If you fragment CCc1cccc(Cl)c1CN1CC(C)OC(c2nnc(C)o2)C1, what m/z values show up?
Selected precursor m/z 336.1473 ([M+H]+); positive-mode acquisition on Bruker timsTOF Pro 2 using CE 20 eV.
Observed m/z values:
mass,height,Ion
117.070,3,C9H9+
153.047,100,C9H10Cl+
182.093,6,C8H12N3O2+
336.148,81,C17H23ClN3O2+
Collision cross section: 181.2
